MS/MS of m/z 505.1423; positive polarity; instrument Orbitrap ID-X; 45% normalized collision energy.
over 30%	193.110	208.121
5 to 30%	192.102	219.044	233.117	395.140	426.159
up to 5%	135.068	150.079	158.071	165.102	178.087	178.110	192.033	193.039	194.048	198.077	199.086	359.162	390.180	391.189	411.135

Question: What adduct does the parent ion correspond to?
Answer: [M+H]+
Question: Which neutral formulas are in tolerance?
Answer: C22H25ClN6O4S (+0.7 ppm), C12H25F5N8O4S2 (-2.0 ppm), C11H28Cl2F2N10O4S (-2.1 ppm); 258 CHNOPSFCl formulas within 5 ppm
Question: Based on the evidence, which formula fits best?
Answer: C22H25ClN6O4S
Question: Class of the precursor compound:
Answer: Morpholines
Question: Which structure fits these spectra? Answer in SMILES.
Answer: C1COCCN1c1ccc(Nc2ncc(Cl)c(Nc3ccccc3NS(C)(=O)=O)n2)c(OC)c1
